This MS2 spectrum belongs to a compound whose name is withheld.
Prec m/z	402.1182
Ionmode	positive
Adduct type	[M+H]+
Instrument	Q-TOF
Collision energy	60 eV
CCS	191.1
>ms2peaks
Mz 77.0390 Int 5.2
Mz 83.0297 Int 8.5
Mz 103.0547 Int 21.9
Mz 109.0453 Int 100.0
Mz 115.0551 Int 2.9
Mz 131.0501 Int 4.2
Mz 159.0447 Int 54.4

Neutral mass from [M+H]+: 402.1182 - 1.0073 = 401.1109 Da.
163 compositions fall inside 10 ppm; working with C21H20FNO4S (+3.0 ppm; RDBE 12).
Given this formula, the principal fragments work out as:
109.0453 C7H6F+, loss of C14H15NO4S; fluorobenzyl
103.0547 C8H7+, loss of C13H14FNO4S
77.0390 C6H5+, loss of C15H16FNO4S; phenyl
Suggested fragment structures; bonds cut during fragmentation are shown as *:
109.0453 *Cc1ccccc1F
77.0390 *c1ccccc1*
Verdict: N-(1,1-dioxo-1lambda6-thiolan-3-yl)-N-[(2-fluorophenyl)methyl]-3-methyl-1-benzofuran-2-carboxamide, formula C21H20FNO4S, SMILES Cc1c(C(=O)N(Cc2ccccc2F)C2CCS(=O)(=O)C2)oc2ccccc12.
